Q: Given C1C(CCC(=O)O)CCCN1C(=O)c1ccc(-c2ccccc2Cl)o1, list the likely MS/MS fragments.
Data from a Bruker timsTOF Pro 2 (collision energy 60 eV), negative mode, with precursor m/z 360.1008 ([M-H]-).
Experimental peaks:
>30%: 204.103 [C12H14NO2-]
5-30%: 92.997 [C5HO2-] / 134.999 / 168.021 / 174.993
<5%: 120.010 [C6H2NO2-] / 202.993 [C11H4ClO2-] / 316.112 [C18H19ClNO2-]
Collision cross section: 196.4
